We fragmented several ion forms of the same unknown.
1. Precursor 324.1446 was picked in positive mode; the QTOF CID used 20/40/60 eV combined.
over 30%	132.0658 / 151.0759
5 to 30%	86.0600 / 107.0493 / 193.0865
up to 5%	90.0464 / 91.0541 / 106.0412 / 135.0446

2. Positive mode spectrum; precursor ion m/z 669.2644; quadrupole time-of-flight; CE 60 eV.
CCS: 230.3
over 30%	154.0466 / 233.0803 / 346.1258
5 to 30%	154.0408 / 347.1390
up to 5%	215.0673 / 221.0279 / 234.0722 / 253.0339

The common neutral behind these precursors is 323.1373 from 324.1446 as [M+H]+; 323.1376 from 669.2644 as [2M+Na]+.
FORMULA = C16H21NO6
FRAGMENTS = from the [M+H]+ precursor, 193.0865 C11H13O3+; 151.0759 C9H11O2+; 132.0658 C5H10NO3+; 107.0493 C7H7O+; 86.0600 C4H8NO+
SMILES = COc1ccc(CCC(=O)N2CCOCC2C(=O)O)cc1OC
